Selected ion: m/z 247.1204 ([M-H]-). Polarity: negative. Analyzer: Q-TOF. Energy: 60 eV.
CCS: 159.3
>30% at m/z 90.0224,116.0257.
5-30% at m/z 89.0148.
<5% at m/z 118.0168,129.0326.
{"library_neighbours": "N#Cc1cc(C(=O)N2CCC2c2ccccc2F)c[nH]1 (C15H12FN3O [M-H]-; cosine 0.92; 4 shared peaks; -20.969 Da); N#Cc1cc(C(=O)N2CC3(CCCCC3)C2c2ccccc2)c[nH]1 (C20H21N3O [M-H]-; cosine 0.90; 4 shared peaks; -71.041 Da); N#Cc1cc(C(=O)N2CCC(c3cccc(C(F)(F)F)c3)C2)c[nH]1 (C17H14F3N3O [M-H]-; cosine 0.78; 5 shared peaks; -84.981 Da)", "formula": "C12H16N4O2", "precursor_ion": "C12H15N4O2-", "fragments": "116.0257 C6H2N3-; 90.0224 C5H2N2-; 89.0148 C5HN2-", "smiles": "CC(C)(C)C(NC(=O)c1cc(C#N)c[nH]1)C(N)=O"}
